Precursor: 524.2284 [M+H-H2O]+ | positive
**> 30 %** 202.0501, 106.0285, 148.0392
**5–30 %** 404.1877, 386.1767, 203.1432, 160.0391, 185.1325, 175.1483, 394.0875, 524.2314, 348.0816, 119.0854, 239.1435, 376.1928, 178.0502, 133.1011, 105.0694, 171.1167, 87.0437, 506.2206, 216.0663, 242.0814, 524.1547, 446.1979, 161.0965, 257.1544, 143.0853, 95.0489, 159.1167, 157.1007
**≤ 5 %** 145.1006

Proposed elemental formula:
C29H35NO9
What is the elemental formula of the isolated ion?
C29H34NO8+
Assign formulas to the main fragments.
404.1877 C25H26NO4+; 386.1767 C25H24NO3+; 376.1928 C24H26NO3+; 203.1432 C14H19O+; 202.0501 C11H8NO3+; 160.0391 C9H6NO2+; 133.1011 C10H13+; 119.0854 C9H11+
Chemical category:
Lipids and lipid-like molecules > Steroids and steroid derivatives > Steroid lactones
functional_groups:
ester; alcohol; pyridine
Proposed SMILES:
c1c(-c2cccnc2)oc(=O)c2c1OC1(C)C(O)CC3C(C)(COC(C)=O)C(OC(C)=O)CCC3(C)C1C2O
Chemical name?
7-deacetylpyripyropene A
Where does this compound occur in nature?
Neosartorya pseudofischeri, Aspergillus fumigatus, Aspergillus fischeri
Instrument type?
Orbitrap ID-X
CE:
merged NCE 20/30/60
